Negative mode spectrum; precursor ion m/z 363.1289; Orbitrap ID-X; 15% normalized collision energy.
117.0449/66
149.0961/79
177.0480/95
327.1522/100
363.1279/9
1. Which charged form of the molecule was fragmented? [M+Cl]-
2. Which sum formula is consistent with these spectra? C19H24N2OS
3. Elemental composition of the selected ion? C19H24ClN2OS-
4. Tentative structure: CC(C)(C)c1ccc(OCCNC(=S)Nc2ccccc2)cc1
